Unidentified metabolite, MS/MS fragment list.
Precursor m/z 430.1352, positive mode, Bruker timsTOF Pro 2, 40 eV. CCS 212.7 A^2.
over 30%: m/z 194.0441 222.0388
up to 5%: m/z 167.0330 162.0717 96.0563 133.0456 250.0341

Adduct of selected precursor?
[M+H]+
What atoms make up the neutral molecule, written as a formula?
C20H20FN5O3S
Structure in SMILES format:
Cc1sc(=O)n(CC(=O)Nc2cnn(CC(=O)NC3CC3)c2)c1-c1ccc(F)cc1
